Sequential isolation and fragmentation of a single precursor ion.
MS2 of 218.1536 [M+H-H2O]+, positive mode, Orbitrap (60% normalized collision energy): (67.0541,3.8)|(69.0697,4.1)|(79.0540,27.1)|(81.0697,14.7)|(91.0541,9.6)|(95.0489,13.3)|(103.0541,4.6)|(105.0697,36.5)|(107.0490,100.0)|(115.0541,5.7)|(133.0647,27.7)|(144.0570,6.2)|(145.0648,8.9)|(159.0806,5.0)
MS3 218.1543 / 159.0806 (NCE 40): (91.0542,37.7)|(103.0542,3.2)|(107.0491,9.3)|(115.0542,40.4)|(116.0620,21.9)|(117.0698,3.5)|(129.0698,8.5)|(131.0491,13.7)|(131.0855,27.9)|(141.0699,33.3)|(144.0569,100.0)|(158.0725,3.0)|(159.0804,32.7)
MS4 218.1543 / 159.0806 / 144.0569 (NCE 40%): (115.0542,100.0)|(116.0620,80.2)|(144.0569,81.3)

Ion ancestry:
C14H20NO+, minus C3H9N gives C11H11O+, minus CH3 gives C10H8O+
- Identify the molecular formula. C14H21NO2
- Putative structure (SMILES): NCC(c1ccc(O)cc1)C1(O)CCCCC1
